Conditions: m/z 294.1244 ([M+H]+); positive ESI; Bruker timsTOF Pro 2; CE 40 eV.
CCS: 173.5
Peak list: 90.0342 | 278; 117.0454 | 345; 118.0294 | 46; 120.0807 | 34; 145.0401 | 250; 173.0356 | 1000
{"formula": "C17H15N3O2", "smiles": "CCc1ccc(NC(=O)c2cccc(-c3ncon3)c2)cc1"}
